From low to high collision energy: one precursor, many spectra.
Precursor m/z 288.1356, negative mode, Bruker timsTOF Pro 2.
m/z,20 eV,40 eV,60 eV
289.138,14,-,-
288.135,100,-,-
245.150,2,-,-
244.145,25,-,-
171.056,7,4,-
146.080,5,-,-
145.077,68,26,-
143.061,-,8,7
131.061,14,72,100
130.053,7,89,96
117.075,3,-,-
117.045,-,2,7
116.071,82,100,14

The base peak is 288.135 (C15H18N3O3-) when the collision energy is low and 131.061 (C8H7N2-) when it is high.
Identify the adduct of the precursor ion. [M-H]-. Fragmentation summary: 244.145 C14H18N3O-, 145.077 C9H9N2-, 131.061 C8H7N2-, 116.071 C5H10NO2-. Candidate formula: C15H19N3O3. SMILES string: Cc1nc2ccccc2n1CC(=O)NC(C(=O)O)C(C)C.
